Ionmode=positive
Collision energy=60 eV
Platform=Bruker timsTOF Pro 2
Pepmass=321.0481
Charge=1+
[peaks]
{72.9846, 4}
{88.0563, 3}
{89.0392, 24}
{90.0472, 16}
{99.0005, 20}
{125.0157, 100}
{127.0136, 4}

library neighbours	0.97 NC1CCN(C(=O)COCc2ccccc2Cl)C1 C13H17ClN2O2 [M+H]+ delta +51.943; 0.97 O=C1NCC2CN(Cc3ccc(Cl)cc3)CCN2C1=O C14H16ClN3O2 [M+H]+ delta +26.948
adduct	[M+H]+
formula	C12H14ClFN2O3S
groups	amide; sulfonamide; benzene ring; pyrrolidine; aryl chloride
smiles	O=C(N)C1CC(F)CN1S(=O)(=O)c1cccc(Cl)c1C
name	(2S,4R)-1-(3-chloro-2-methylbenzenesulfonyl)-4-fluoropyrrolidine-2-carboxamide
